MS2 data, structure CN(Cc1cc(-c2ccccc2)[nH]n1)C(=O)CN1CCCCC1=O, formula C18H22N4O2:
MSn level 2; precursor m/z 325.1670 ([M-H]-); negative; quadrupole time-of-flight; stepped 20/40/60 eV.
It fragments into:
productMz <- c(87.057, 113.036, 169.099, 186.104, 325.167)
relInt <- c(72, 65, 999, 117, 399)
ion <- c("C3H7N2O-", "C4H5N2O2-", "C8H13N2O2-", "C11H12N3-", "C18H21N4O2-")
